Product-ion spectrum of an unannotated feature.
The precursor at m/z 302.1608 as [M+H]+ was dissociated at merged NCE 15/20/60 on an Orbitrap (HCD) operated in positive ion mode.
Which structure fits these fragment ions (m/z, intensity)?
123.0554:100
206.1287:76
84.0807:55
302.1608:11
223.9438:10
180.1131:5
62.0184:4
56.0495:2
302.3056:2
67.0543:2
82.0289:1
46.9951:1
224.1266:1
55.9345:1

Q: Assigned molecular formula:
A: C15H19N5O2
Q: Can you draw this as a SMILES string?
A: Cc1n[nH]c(C)c1C(=O)N1CCCC(Oc2cnccn2)C1
Q: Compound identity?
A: (3,5-dimethyl-1H-pyrazol-4-yl)(3-(pyrazin-2-yloxy)piperidin-1-yl)methanone
